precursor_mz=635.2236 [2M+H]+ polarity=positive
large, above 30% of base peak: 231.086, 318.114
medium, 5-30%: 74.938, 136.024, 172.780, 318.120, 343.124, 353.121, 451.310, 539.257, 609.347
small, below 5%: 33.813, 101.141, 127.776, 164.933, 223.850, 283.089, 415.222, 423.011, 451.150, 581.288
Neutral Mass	317.1086
Formula	C17H19NO3S
Precursor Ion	C34H39N2O6S2+
Instrument	Bruker timsTOF Pro 2
Collision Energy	20 eV
Ccs	233.9
